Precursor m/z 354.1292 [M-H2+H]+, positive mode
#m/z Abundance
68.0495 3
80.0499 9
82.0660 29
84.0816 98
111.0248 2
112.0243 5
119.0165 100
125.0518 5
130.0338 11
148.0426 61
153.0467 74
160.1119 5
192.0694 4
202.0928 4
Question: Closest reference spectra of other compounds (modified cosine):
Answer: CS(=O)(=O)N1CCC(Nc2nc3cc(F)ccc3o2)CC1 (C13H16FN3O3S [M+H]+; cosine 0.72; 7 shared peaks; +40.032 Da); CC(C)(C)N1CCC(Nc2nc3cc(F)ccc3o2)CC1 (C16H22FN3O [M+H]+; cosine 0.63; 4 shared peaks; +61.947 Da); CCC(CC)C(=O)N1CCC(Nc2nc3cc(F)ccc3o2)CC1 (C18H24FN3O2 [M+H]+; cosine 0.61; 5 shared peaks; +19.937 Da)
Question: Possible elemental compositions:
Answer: C16H22FN3O3S (+2.8 ppm), C12H21N9S2 (+4.1 ppm), C14H19F2N7S (-4.2 ppm), C15H25Cl2F2N3 (-5.0 ppm); 69 CHNOPSFCl formulas within 10 ppm
Question: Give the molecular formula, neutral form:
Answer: C16H22FN3O3S
Question: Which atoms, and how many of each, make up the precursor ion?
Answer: C16H21FN3O3S+
Question: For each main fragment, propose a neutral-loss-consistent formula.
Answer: 153.0467 C7H6FN2O+; 148.0426 C5H10NO2S+; 125.0518 C6H6FN2+; 119.0165 C4H7O2S+; 84.0816 C5H10N+; 82.0660 C5H8N+; 80.0499 C5H6N+
Question: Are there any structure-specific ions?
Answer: 84.0816 = tetrahydropyridinium (piperidine type)
Question: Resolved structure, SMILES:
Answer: C1(Nc2nc3cc(F)ccc3o2)CCN(S(=O)(=O)CC(C)C)CC1
Question: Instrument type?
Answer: Bruker timsTOF Pro 2
Question: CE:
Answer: 40 eV
Question: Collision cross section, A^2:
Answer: 179.6
